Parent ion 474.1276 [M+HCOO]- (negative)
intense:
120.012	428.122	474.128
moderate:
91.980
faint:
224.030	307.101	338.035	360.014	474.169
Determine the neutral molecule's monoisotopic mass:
429.1289
Formula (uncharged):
C19H25ClFN3O3S
Annotate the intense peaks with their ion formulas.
428.122 C19H24ClFN3O3S-, 120.012 C3H6NO2S-, 91.980 CH2NO2S-
Give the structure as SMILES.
O=C(NCC1(c2ccc(F)cc2Cl)CC1)N1CCCC(N2CCCS2(=O)=O)C1
Instrument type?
Bruker timsTOF Pro 2
Energy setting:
stepped 20/40/60 eV
Collision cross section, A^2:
200.8
